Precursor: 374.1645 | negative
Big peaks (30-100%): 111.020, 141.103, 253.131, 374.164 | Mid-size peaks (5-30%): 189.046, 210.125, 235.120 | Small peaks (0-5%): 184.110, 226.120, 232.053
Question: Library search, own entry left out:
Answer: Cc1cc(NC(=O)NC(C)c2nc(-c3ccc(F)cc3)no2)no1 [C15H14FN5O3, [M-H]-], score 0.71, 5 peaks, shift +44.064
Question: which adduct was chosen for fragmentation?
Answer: [M-H]-
Question: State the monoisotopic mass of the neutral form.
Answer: 375.1707
Question: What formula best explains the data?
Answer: C18H22FN5O3
Question: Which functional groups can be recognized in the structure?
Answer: amide, urea, benzene ring, piperidine, aryl fluoride
Question: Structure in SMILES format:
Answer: CC(NC(=O)N1CCCC(CC(N)=O)C1)c1nc(-c2cccc(F)c2)no1
Question: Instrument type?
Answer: Bruker timsTOF Pro 2
Question: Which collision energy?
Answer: 20/40/60 eV combined
Question: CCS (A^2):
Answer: 193.2
